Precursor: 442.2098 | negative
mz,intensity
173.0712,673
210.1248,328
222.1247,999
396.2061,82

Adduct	[M+HCOO]-
Neutral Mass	397.2114
Formula	C21H27N5O3
Rdbe	11
Groups	amide; urea; benzene ring; piperidine
Smiles	CC(CNC(=O)N1CCC(NC(=O)C2CC2)CC1)c1nc(-c2ccccc2)no1
Instrument	Bruker timsTOF Pro 2
Collision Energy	20 eV
Ccs	216.5
